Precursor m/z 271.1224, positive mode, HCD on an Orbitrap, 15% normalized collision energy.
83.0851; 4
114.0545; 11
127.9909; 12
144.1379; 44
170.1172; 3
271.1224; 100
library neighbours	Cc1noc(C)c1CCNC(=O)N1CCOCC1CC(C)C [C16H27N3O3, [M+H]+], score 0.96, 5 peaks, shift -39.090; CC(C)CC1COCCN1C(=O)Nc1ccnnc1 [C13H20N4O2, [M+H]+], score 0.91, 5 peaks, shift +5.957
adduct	[M+H]+
candidate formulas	C11H18N4O2S (+0.3 ppm), C9H12F2N8 (-0.6 ppm), C9H20FN2O4P (+2.4 ppm); 12 CHNOPSFCl formulas within 5 ppm
formula	C11H18N4O2S
fragments	170.1172 C9H16NO2+; 144.1379 C8H18NO+; 127.9909 C3H2N3OS+; 114.0545 C5H8NO2+; 83.0851 C6H11+
groups	urea; morpholine
smiles	CC(C)CC1COCCN1C(=O)Nc1cnns1
